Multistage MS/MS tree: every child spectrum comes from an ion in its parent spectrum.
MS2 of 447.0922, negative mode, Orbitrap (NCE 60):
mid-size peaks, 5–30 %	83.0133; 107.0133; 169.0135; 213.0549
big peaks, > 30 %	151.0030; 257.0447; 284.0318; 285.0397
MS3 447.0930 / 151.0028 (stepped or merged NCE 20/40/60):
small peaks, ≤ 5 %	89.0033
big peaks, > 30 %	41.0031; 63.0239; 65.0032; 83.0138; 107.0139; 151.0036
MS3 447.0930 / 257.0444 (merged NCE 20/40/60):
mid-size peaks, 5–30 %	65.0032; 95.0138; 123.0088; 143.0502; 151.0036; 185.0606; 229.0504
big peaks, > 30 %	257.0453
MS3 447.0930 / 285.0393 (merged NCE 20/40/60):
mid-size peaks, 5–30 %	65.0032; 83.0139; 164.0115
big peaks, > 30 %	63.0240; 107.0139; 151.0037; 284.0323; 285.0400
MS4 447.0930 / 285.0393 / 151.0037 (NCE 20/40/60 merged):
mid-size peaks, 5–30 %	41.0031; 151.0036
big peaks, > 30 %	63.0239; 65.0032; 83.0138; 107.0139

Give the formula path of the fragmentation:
C21H19O11-, minus C7H10O6 gives C14H9O5-
C21H19O11-, minus C6H10O5 gives C15H9O6-
1. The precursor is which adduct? [M-H]-
2. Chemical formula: C21H20O11
3. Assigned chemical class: Flavonoid glycosides
4. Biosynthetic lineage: Shikimates and Phenylpropanoids; Flavonoids; Flavonols
5. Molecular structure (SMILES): O=c1c(O)c(-c2ccc(O)cc2)oc2cc(OC3OC(CO)C(O)C(O)C3O)cc(O)c12
6. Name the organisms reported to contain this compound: Sedum sarmentosum, Maclura pomifera, Maclura cochinchinensis, among others
